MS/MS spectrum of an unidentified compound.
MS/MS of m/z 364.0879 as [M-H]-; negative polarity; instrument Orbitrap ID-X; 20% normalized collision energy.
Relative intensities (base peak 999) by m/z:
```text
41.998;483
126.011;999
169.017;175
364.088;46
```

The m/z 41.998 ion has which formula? CNO-. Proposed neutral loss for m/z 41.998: C16H19ClN2OS. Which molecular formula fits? C17H20ClN3O2S. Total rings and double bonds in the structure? 9. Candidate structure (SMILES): O=C(NCC(c1cccs1)N1CCOCC1)Nc1cccc(Cl)c1.
